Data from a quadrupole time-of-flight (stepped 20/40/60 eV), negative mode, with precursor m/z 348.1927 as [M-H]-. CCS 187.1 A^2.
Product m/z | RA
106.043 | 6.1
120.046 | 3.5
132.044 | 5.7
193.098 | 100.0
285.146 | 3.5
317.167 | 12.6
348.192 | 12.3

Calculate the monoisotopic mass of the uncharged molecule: 349.2002. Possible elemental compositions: C18H27N3O4 (-0.5 ppm), C12H28N7O3P (+2.4 ppm), C16H26F3N3O2 (+6.5 ppm), C18H27F4NO (-8.3 ppm); 28 CHNOPSFCl formulas within 10 ppm. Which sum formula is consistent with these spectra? C18H27N3O4. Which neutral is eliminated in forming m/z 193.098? C8H13NO2. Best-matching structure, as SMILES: N1(CC(=O)NCc2ccccc2OC)CCCC1(COC)C(=O)NC.
